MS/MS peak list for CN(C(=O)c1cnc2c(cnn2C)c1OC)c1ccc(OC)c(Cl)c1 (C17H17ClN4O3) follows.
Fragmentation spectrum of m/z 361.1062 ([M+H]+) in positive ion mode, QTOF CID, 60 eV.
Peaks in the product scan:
s >30%	134.0721, 132.0565, 162.0670, 190.0616, 176.0459, 147.0440, 133.0642, 175.0385
